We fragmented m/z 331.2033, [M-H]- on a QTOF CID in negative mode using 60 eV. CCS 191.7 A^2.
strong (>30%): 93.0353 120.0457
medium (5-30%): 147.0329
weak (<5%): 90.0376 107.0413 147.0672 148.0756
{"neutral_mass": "332.2100", "candidate_formulas": "C19H28N2O3 (+1.8 ppm), C14H29ClN6O (+4.3 ppm), C19H28F4 (-6.4 ppm); 19 CHNOPSFCl formulas within 10 ppm", "formula": "C19H28N2O3", "fragments": "147.0329 C8H5NO2-; 120.0457 C7H6NO-; 93.0353 C6H5O-", "name": "N-(3,4-dihydro-2H-1-benzopyran-6-yl)-3-methyl-2-[(oxan-4-yl)amino]butanamide", "smiles": "CC(C)C(NC1CCOCC1)C(=O)Nc1ccc2c(c1)CCCO2"}
